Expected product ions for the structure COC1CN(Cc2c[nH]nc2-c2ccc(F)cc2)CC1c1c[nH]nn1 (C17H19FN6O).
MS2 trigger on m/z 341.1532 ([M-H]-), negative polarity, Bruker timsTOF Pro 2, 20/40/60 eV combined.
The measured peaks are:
mass & Intensity % \\
167.094 & 100 \\
161.052 & 6 \\
135.068 & 9 \\
108.056 & 7 \\
107.049 & 3 \\
